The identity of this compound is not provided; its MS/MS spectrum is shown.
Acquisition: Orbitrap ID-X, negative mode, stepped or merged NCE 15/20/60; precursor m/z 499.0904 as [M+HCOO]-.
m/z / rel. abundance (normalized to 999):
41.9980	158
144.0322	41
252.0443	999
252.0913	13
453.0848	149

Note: [M+HCOO]- assumed; M = 499.0904 - 44.9982 = 454.0922 Da.
Taking C19H17F3N4O4S from the 189 candidates at 5 ppm (-0.1 ppm error, RDBE 12).
Explained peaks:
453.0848 C19H16F3N4O4S-, loss of formic acid from the adduct (CH2O2)
41.9980 CNO-, loss of C19H18F3N3O5S; cyanate
Record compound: 5-[4-(DIMETHYLSULFAMOYL)PHENYL]-N-{[4-(TRIFLUOROMETHYL)PHENYL]METHYL}-1,3,4-OXADIAZOLE-2-CARBOXAMIDE [C19H17F3N4O4S] CN(C)S(=O)(=O)c1ccc(-c2nnc(C(=O)NCc3ccc(C(F)(F)F)cc3)o2)cc1
